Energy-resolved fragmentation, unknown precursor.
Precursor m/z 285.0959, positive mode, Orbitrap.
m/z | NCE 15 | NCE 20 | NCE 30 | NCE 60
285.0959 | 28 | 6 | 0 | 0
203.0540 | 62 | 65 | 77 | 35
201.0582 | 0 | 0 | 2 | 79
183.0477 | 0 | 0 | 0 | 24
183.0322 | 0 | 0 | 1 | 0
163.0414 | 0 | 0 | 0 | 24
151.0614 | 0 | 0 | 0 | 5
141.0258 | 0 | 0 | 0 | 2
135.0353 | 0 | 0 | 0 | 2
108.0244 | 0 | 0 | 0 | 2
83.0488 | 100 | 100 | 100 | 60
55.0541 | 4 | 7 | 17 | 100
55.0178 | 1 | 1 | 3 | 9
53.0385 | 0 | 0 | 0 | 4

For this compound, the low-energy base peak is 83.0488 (C5H7O+) and the high-energy base peak is 55.0541 (C4H7+).
Adduct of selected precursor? [M+H]+
Which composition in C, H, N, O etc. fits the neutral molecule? C12H11F3N4O
In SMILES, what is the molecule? FC(F)(F)c1ccc2c(NC(=O)C3CC3C)n[nH]c2n1
